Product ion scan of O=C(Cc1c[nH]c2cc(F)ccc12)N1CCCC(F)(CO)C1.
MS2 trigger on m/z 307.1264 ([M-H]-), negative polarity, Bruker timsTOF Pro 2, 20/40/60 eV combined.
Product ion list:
+++ > 30 % at m/z 146.0408; 287.1207; 307.1262.
++ 5–30 % at m/z 94.0658; 148.0562; 174.0362.
